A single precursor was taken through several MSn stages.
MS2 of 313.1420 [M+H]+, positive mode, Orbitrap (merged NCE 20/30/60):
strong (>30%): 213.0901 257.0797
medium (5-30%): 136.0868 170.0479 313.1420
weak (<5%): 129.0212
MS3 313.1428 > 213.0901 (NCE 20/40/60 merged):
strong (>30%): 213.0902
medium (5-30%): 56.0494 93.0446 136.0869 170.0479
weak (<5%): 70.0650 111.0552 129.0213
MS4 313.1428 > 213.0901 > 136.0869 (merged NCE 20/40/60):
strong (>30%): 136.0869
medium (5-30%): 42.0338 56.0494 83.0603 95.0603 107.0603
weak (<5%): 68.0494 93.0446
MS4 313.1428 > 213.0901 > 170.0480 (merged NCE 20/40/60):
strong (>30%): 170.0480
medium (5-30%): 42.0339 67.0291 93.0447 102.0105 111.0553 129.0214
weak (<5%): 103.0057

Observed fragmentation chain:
C14H22ClN4O2+ -(C5H8O2)-> C9H14ClN4+ -(C2H4ClN)-> C7H10N3+
C14H22ClN4O2+ -(C5H8O2)-> C9H14ClN4+ -(C2H5N)-> C7H9ClN3+
Molecular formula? C14H21ClN4O2. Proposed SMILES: Cc1nc(Cl)cc(N2CCN(C(=O)OC(C)(C)C)CC2)n1.
